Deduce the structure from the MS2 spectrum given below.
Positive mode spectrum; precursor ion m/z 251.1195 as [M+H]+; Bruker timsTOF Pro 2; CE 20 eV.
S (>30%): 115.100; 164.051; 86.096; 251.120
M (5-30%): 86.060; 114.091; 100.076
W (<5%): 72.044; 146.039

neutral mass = 250.1118
precursor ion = C13H16FN2O2+
fragments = 164.051 C9H7FNO+; 146.039 C9H5FN+; 115.100 C6H13NO+; 114.091 C6H12NO+; 100.076 C5H10NO+; 86.096 C5H12N+; 86.060 C4H8NO+; 72.044 C3H6NO+
formula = C13H15FN2O2
rdbe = 7
smiles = CCCNC(=O)C(C)Oc1ccc(C#N)c(F)c1
name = 2-(4-cyano-3-fluorophenoxy)-N-propylpropanamide
